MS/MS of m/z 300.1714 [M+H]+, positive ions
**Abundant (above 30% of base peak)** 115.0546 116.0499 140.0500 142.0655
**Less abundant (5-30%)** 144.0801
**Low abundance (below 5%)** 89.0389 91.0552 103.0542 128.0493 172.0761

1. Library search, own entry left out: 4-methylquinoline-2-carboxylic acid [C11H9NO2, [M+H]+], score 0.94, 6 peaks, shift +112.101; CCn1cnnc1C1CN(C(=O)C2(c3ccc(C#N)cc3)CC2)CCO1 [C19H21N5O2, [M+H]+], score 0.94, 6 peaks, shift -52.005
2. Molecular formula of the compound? C17H21N3O2
3. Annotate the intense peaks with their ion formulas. 142.0655 C10H8N+, 140.0500 C10H6N+, 116.0499 C8H6N+
4. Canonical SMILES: COc1nc2ccccc2cc1CNCC1CCCNC1=O
5. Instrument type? Bruker timsTOF Pro 2
6. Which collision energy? 60 eV
7. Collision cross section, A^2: 175.8
